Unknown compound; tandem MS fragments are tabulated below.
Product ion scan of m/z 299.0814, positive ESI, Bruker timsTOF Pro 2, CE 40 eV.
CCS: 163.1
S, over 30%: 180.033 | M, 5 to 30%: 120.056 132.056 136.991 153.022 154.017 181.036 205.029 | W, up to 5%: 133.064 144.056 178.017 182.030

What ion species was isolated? [M+H]+. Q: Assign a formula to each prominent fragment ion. 180.033 C8H7ClN3+; 154.017 C6H5ClN3+; 153.022 C7H6ClN2+; 136.991 C6H2ClN2+; 120.056 C6H6N3+. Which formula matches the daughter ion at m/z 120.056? C6H6N3+. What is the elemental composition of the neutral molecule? C14H11ClN6. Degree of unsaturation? 12. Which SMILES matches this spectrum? N(C)(Cc1nnc2ccccn12)c1ccc(Cl)c(C#N)n1.
